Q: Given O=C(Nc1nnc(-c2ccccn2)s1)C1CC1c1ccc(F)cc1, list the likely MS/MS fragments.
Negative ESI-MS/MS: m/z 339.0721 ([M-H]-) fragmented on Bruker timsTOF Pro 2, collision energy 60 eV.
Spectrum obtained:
strong (>30%): 203.062 161.041 [C10H6FO-] 135.062 [C9H8F-] 133.046 [C9H6F-]
weak (<5%): 141.034 [C10H5O-] 115.055 [C9H7-]
Collision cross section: 186.2
